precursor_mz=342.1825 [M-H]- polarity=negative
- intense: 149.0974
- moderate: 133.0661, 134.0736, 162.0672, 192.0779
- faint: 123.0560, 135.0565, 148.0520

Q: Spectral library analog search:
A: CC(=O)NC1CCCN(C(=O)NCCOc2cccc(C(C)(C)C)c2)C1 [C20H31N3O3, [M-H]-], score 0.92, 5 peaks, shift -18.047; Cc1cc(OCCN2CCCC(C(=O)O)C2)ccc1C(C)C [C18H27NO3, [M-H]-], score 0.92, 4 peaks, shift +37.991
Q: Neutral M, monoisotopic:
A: 343.1896
Q: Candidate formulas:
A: C19H25N3O3 (+0.5 ppm), C12H31ClN5O2P (-1.8 ppm), C15H21N9O (+8.4 ppm); 38 CHNOPSFCl formulas within 10 ppm
Q: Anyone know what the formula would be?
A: C19H25N3O3
Q: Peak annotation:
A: 192.0779 C9H10N3O2-; 162.0672 C8H8N3O-; 149.0974 C10H13O-; 148.0520 C7H6N3O-; 134.0736 C7H8N3-; 133.0661 C9H9O-; 123.0560 C6H7N2O-
Q: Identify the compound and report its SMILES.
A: Cc1n[nH]c(=O)c(C(=O)NCCOc2cccc(C(C)(C)C)c2)c1C
Q: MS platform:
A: Bruker timsTOF Pro 2
Q: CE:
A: 40 eV
Q: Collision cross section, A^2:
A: 190.0
